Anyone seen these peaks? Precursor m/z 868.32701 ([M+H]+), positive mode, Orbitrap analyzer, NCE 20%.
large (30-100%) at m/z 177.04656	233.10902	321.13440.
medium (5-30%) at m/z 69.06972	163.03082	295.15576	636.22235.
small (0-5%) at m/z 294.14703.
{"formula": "C45H50ClN7O7S", "precursor_ion": "C45H51ClN7O7S+", "fragments": "233.10902 C15H18Cl+, 69.06972 C5H9+", "class": "Diazinanes / Piperazines", "smiles": "CC1(C)CCC(CN2CCN(c3ccc(C(=O)NS(=O)(=O)c4ccc(NCC5CCOCC5)c([N+](=O)[O-])c4)c(Oc4cnc5[nH]ccc5c4)c3)CC2)=C(c2ccc(Cl)cc2)C1", "name": "Venetoclax"}
